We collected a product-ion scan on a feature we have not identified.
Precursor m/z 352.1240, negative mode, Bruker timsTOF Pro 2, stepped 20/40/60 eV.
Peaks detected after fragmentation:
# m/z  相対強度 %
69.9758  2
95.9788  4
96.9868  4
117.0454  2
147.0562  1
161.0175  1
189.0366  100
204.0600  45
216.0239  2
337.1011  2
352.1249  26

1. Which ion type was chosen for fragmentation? [M-H]-
2. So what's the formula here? C18H19N5OS
3. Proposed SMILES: c1ccccc1-n1ncc(SC)c1NC(=O)NC(C)c1ccccn1
